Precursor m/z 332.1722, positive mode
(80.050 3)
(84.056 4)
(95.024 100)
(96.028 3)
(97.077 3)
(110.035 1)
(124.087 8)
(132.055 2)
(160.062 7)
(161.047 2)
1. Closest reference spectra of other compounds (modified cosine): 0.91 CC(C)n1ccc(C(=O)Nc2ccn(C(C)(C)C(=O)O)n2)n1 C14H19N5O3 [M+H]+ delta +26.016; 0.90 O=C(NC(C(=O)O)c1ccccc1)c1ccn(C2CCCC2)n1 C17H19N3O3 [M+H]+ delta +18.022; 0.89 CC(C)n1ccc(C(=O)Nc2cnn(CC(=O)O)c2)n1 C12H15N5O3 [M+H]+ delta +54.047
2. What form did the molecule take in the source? [M+H]+
3. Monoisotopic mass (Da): 331.1644
4. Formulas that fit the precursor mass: C16H21N5O3 (+1.5 ppm), C13H25ClF3N3O (+3.3 ppm), C11H21F4N5O2 (+5.4 ppm), C13H27F2NO4S (+6.2 ppm); 35 CHNOPSFCl formulas within 10 ppm
5. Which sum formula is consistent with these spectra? C16H21N5O3
6. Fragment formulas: 160.062 C7H6N5+, 124.087 C6H10N3+, 95.024 C4H3N2O+, 84.056 C3H6N3+
7. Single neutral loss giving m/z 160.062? C9H16O3
8. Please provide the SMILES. CC(C)(C(=O)O)n1cc(NC(=O)c2ccnn2C2CCCC2)cn1
9. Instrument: Bruker timsTOF Pro 2
10. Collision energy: 60 eV
11. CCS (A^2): 175.6
